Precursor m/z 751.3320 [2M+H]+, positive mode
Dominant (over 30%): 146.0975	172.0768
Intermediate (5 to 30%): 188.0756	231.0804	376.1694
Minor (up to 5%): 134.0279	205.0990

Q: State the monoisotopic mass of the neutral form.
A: 375.1617
Q: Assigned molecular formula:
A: C19H25N3O3S
Q: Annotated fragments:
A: 188.0756 C8H14NO2S+; 172.0768 C11H10NO+; 146.0975 C10H12N+
Q: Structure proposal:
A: Cc1ccc2[nH]c(C(=O)NC3CCCN(S(=O)(=O)C4CC4)C3)cc2c1C
Q: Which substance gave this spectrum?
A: N-[(3R)-1-(cyclopropanesulfonyl)piperidin-3-yl]-4,5-dimethyl-1H-indole-2-carboxamide
Q: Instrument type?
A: Bruker timsTOF Pro 2
Q: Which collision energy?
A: 60 eV
Q: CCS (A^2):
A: 266.2
